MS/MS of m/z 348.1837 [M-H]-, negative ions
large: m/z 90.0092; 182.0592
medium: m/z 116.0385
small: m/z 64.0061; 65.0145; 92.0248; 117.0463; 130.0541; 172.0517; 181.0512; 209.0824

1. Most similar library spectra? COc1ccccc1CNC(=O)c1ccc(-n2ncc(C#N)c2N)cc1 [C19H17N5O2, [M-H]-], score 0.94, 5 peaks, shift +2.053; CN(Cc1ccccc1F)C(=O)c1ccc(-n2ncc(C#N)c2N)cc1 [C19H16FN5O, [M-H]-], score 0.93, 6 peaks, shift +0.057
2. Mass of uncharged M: 349.1903
3. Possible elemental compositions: C20H23N5O (+2.1 ppm), C12H24F5N5O (+2.5 ppm), C16H28FNO6 (+2.6 ppm), C20H28FNOS (+9.8 ppm); 29 CHNOPSFCl formulas within 10 ppm
4. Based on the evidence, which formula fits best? C20H23N5O
5. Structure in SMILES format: N#Cc1cnn(-c2ccc(C(=O)N(C3CCCCC3)C3CC3)cc2)c1N
6. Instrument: Bruker timsTOF Pro 2
7. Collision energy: 60 eV
8. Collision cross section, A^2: 193.9
